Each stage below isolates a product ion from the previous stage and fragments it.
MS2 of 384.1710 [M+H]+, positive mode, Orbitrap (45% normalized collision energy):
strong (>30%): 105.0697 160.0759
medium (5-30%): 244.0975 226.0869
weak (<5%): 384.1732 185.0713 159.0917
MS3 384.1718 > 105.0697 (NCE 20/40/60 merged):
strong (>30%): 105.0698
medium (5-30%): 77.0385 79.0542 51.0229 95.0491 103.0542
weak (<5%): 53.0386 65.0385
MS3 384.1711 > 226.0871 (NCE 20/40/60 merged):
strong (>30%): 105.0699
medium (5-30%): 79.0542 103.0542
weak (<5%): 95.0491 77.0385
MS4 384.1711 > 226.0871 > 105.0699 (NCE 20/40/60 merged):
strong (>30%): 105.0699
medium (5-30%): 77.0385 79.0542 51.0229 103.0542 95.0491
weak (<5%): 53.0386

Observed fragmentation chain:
C24H22N3O2+ -(C16H13N3O2)-> C8H9+
C24H22N3O2+ -(C10H10N2)-> C14H12NO2+ -(C6H3NO2)-> C8H9+
- So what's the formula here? C24H21N3O2
- Structural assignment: c1(C)ccccc1Cn1cccc(C(=O)Nc2cc(C)nc3ccccc23)c1=O
